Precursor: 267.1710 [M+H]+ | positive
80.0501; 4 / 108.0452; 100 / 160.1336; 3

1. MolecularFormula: C14H22N2O3
2. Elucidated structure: CC1(C)CN(C(=O)c2cc[nH]c2C)CC(COC)O1
3. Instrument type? Bruker timsTOF Pro 2
4. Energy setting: 40 eV
5. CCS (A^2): 158.3
